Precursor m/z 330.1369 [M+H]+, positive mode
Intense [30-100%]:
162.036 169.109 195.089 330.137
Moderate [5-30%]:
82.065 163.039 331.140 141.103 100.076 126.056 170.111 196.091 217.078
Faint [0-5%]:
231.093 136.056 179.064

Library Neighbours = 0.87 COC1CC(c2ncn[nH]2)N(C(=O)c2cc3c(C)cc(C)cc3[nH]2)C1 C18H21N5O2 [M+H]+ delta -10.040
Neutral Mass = 329.1288
Formula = C16H16FN5O2
Fragments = 195.089 C8H11N4O2+; 162.036 C9H5FNO+; 82.065 C5H8N+
Smiles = O=C(c1cc2c(F)cccc2[nH]1)N1CCC(O)(Cn2ccnn2)C1
Name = 1-(4-fluoro-1H-indole-2-carbonyl)-3-[(1H-1,2,3-triazol-1-yl)methyl]pyrrolidin-3-ol
Instrument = Bruker timsTOF Pro 2
Collision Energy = 20 eV
Ccs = 176.2
